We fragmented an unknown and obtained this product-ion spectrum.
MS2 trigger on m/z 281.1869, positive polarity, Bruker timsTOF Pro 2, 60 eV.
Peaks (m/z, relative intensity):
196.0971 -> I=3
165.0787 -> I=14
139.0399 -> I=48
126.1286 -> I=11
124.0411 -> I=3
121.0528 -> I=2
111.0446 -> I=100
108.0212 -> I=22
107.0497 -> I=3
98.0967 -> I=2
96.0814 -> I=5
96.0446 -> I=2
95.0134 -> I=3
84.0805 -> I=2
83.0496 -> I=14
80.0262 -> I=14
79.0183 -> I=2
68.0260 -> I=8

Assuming [M+H]+, subtracting the adduct gives 281.1869 - 1.0073 = 280.1796 Da for the neutral.
Searched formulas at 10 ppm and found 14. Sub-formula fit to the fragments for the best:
C8H24N8OS +0.9 ppm, 34%
C15H24N2O3 +3.3 ppm, 91%
C13H26F2N2S +4.1 ppm, 27%
C9H25N6O2P +7.0 ppm, 36%
C8H21FN8O2 +8.8 ppm, 35%
Top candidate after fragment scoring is C15H24N2O3 at +3.3 ppm with RDBE 5.
Fragment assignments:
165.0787 C9H11NO2+, loss of C6H14NO
139.0399 C7H7O3+, loss of C8H18N2
126.1286 C8H16N+, loss of C7H9NO3
111.0446 C6H7O2+, loss of C9H18N2O
108.0212 C6H4O2+, loss of C9H21N2O
96.0814 C6H10N+, loss of C9H15NO3
83.0496 C5H7O+, loss of C10H18N2O2
80.0262 C5H4O+, loss of C10H21N2O2
68.0260 C4H4O+, loss of C11H21N2O2
Suggested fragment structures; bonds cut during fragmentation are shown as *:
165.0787 *Cc1ccc(C(=O)NC(C)C*)o1
139.0399 *C(=O)c1ccc(COC)o1
126.1286 *C(C)CN1CCCCC1
111.0446 *c1ccc(COC)o1
Final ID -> COCc1ccc(C(=O)NC(C)CN2CCCCC2)o1 | C15H24N2O3
